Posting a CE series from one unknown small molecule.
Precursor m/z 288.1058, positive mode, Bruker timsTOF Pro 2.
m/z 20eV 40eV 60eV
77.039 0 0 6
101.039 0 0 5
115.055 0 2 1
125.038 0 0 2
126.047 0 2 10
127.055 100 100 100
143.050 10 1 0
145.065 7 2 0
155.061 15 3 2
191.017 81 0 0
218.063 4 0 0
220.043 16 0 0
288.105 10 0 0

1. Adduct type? [M+H-H2O]+
2. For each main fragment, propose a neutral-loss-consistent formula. 220.043 C11H10NO2S+, 191.017 C10H7O2S+, 127.055 C10H7+
3. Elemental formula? C16H19NO3S
4. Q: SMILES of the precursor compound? c1cc(S(=O)(=O)NCC2CCCC2O)c2ccccc2c1
